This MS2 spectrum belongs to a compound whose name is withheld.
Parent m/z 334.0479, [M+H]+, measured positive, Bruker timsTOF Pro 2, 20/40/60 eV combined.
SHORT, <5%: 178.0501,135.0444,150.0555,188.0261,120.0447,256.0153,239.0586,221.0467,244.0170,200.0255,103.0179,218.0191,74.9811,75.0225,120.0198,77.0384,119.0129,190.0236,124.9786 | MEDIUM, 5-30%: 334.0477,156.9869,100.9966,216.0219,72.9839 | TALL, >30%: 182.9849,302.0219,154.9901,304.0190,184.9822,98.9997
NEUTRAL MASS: 333.0404
FORMULA: C16H12ClNO5
RDBE: 11
SMILES: COC(=O)c1cccc(NC(=O)c2cc(Cl)c3c(c2)OCO3)c1
